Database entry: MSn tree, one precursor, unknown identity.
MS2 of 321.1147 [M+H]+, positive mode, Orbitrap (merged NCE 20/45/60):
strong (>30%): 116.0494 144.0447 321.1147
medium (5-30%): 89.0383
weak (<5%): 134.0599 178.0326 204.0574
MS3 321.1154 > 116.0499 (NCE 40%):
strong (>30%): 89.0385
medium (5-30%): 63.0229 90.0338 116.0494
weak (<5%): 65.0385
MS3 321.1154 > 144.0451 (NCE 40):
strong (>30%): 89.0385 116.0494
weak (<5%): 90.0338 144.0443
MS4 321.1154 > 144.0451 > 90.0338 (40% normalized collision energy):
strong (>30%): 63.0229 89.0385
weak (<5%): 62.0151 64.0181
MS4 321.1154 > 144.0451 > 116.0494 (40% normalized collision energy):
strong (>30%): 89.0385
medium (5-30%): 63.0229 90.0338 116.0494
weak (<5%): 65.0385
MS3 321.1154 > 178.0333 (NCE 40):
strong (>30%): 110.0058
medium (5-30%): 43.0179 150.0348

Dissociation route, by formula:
C18H14FN4O+ -(C10H8FN3O)-> C8H6N+
C18H14FN4O+ -(C9H8FN3)-> C9H6NO+ -(C3H2O)-> C6H4N+
C18H14FN4O+ -(C9H8FN3)-> C9H6NO+ -(CO)-> C8H6N+
1. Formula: C18H13FN4O
2. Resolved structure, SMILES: Cc1c(C#N)cccc1C(=O)Nc1cn[nH]c1-c1ccccc1F
3. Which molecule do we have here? 3-cyano-N-[3-(2-fluorophenyl)-1H-pyrazol-4-yl]-2-methylbenzamide
